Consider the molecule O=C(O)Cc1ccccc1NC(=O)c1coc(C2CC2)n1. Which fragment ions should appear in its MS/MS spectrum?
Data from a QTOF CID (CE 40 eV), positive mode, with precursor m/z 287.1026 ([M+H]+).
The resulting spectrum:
136.040 : 100; 80.050 : 19; 108.045 : 16; 128.050 : 8; 78.034 : 4; 146.061 : 4; 154.050 : 3; 132.044 : 2
Collision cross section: 163.3
